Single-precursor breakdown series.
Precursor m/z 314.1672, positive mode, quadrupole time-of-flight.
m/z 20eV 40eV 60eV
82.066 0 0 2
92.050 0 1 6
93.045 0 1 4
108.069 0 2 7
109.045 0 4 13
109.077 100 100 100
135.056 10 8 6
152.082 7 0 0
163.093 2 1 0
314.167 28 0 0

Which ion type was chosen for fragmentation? [M+H]+. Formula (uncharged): C18H20FN3O. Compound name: 3-[1-(4-fluorophenyl)cyclopentyl]-1-(3-methylpyridin-4-yl)urea. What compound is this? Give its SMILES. Cc1cnccc1NC(=O)NC1(c2ccc(F)cc2)CCCC1.
